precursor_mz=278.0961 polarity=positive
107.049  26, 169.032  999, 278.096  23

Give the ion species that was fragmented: [M+H]+
What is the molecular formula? C13H15N3O2S
Exercise: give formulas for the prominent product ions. 169.032 C8H9O2S+
Propose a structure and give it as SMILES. CS(=O)(=O)c1ccccc1Cn1cc(C2CC2)nn1
Instrument: Orbitrap ID-X
Energy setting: 30% (normalized)
